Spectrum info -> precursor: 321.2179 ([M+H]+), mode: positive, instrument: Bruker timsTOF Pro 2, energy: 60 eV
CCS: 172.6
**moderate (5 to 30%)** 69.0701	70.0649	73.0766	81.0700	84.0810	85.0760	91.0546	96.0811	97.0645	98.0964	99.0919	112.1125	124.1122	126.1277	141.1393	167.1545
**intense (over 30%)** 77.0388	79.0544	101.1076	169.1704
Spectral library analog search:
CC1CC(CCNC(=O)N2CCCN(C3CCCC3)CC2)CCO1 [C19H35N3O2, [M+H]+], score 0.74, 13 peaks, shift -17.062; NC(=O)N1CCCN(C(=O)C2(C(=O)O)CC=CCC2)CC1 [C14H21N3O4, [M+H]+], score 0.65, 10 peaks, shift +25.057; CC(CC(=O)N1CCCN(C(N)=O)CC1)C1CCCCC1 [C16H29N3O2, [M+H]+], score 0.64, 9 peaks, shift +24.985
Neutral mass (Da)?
320.2100
Formulas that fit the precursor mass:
C18H28N2O3 (+2.0 ppm), C13H29ClN6O (+4.6 ppm), C12H29N6O2P (+5.2 ppm), C16H25FN6 (-5.8 ppm), C18H31ClF2 (+7.5 ppm); 15 CHNOPSFCl formulas within 10 ppm
Formula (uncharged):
C18H28N2O3
Q: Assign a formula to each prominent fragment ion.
169.1704 C10H21N2+; 101.1076 C5H13N2+; 79.0544 C6H7+
Please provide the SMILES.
O=C(O)C1(C(=O)N2CCCN(C3CCCC3)CC2)CC=CCC1
